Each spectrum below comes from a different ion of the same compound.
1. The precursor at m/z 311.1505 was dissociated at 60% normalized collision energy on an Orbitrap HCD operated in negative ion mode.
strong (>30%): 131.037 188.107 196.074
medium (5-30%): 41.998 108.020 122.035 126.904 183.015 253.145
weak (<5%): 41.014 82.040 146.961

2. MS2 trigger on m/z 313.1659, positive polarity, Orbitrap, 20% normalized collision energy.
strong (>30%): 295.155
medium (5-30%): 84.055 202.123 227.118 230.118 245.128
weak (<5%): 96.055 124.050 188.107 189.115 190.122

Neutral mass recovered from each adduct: 312.1578 from 311.1505 as [M-H]-, 312.1586 from 313.1659 as [M+H]+.
1. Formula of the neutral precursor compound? C17H20N4O2
2. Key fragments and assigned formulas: from the [M-H]- precursor, 253.145 C15H17N4-, 188.107 C12H14NO-, 122.035 C5H4N3O-, 108.020 C4H2N3O-, 41.998 CNO-
3. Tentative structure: CC(C)Cn1ccc2c(OCC(=O)Nc3ccn[nH]3)cccc21
